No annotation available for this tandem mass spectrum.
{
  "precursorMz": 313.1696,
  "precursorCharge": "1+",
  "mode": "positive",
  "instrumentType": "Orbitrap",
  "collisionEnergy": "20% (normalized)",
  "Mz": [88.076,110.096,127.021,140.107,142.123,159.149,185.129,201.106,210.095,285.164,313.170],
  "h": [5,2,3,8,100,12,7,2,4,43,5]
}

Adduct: [M+H]+
Formula: C14H24N4O2S
Smiles: CCCc1nnsc1C(=O)NC1CCN(CCOC)CC1
